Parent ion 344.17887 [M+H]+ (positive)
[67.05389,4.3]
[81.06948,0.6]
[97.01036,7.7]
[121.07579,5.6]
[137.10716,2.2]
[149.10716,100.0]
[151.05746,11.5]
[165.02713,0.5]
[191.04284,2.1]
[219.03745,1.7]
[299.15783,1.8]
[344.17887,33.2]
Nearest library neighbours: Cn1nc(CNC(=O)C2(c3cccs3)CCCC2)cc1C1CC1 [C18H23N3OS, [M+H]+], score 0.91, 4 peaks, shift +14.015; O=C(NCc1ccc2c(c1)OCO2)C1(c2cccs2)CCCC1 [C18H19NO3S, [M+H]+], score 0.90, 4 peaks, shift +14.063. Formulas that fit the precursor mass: C19H25N3OS (-0.7 ppm), C15H28ClF2NO3 (-2.9 ppm), C13H28Cl2FN5 (+3.0 ppm); 20 CHNOPSFCl formulas within 5 ppm. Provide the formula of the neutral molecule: C19H25N3OS. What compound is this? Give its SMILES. Cn1nc(CNC(=O)C2(c3cccs3)CCCC2)c2c1CCCC2. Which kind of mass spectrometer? Orbitrap ID-X. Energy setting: NCE 20/30/60 merged.
